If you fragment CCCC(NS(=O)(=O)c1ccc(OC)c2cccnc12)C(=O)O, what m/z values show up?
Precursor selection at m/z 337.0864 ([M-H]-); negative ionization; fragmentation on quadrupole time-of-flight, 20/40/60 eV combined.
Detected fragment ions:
strong (>30%): 143.0381 158.0615 [C10H8NO-] 222.0232 [C10H8NO3S-] 337.0869 [C15H17N2O5S-]
medium (5-30%): 115.0432 [C8H5N-] 158.0486 159.0325 174.0559 237.0347 [C10H9N2O3S-] 293.0956 [C14H17N2O3S-]
Collision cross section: 180.8
